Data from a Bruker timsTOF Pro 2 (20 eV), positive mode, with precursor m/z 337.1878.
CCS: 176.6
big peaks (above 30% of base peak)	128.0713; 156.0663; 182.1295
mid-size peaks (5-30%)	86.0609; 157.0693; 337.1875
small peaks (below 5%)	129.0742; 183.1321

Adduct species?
[M+H]+
What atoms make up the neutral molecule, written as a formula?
C16H24N4O4
Top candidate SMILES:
CC(=O)N1CCOCC1C(=O)N1CCN(Cc2cc(C)on2)CC1
Which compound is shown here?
1-(3-{4-[(5-methyl-1,2-oxazol-3-yl)methyl]piperazine-1-carbonyl}morpholin-4-yl)ethan-1-one
